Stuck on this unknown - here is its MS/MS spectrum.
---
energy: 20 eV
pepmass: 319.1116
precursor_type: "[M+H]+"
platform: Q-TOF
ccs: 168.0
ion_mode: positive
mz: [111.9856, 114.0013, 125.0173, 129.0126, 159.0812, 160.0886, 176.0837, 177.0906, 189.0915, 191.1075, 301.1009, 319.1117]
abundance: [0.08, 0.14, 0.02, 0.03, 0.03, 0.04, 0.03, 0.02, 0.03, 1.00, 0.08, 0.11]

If [M+H]+ is correct, the neutral compound is 319.1116 - 1.0073 = 318.1043 Da.
Candidates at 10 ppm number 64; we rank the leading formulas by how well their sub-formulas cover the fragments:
C9H18N8OS2 -0.6 ppm, 100%
C16H18N2O3S +1.6 ppm, 100%
C13H19FN2O4S -2.0 ppm, 100%
C11H19ClN6OS +4.3 ppm, 100%
C10H19N6O2PS +4.8 ppm, 100%
Fragments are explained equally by C16H18N2O3S and C9H18N8OS2; identified formula C16H18N2O3S (+1.6 ppm, RDBE 9).
With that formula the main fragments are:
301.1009 C16H17N2O2S+, loss of water (H2O)
191.1075 C12H15O2+, loss of C4H4N2OS
160.0886 C11H12O+, loss of C5H7N2O2S
114.0013 C4H4NOS+, loss of C12H15NO2
111.9856 C4H2NOS+, loss of C12H17NO2
Substructures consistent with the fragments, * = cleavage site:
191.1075 *CC(C*)Cc1cc(OC)cc(OC)c1
114.0013 *C(=O)c1cscn1
111.9856 *C(=O)c1cscn1
Answer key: 4-{3-[(3,5-dimethoxyphenyl)methyl]azetidine-1-carbonyl}-1,3-thiazole (C16H18N2O3S); SMILES COc1cc(CC2CN(C(=O)c3cscn3)C2)cc(OC)c1
